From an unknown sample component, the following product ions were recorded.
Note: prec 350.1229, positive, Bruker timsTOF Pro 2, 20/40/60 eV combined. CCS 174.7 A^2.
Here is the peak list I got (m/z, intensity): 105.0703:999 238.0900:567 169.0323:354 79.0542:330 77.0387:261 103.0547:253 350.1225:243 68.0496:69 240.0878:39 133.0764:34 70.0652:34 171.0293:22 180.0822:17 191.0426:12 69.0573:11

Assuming [M+H]+, what neutral mass results? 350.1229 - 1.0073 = 349.1156 Da.
Accurate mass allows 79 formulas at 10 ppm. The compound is C18H20FNO3S (+2.4 ppm, 9 rings plus double bonds).
Fragment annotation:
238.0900 C12H16NO2S+, loss of C6H5FO
169.0323 C8H9O2S+, loss of C10H12FNO
105.0703 C8H9+, loss of C10H12FNO3S
79.0542 C6H7+, loss of C12H14FNO3S
77.0387 C6H5+, loss of C12H16FNO3S; phenyl
Our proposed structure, CCc1cccc(S(=O)(=O)N2CCC(Oc3ccccc3F)C2)c1, matches the formula C18H20FNO3S.
